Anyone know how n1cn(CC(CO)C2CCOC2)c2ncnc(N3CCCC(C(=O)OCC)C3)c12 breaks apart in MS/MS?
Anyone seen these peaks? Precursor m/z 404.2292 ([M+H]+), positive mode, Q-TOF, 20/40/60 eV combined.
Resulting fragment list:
w ≤ 5 % at m/z 148.0626 [C6H6N5+] 212.0936 [C11H10N5+] 248.1148 [C11H14N5O2+] 276.1461 [C13H18N5O2+] 290.1617 [C14H20N5O2+] 376.1991 [C18H26N5O4+].
m 5–30 % at m/z 137.0467 174.0783 [C8H8N5+] 202.1098 [C10H12N5+] 230.1044 [C11H12N5O+] 330.1930 [C17H24N5O2+] 358.1880 [C18H24N5O3+].
s > 30 % at m/z 404.2304 [C20H30N5O4+].
CCS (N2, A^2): 200.4
